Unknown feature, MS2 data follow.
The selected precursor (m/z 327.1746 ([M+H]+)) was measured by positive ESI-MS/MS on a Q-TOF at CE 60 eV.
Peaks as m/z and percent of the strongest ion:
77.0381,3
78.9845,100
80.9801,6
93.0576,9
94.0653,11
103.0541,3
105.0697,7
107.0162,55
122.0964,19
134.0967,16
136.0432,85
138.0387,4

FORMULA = C16H26N2O3S
SMILES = CCc1cccc(NC(=O)CN(CCS(C)(=O)=O)C(C)C)c1
NAME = N-(3-ethylphenyl)-2-[(2-methanesulfonylethyl)(propan-2-yl)amino]acetamide
